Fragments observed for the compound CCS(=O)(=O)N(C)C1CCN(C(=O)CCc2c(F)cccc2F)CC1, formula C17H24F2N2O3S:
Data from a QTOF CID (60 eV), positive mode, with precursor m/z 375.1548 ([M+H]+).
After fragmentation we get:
67.0541:3,
68.0494:4,
75.0230:5,
82.0659:8,
84.0809:82,
101.0387:48,
121.0454:58,
127.0359:41,
129.0459:3,
141.0516:100
Collision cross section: 180.3
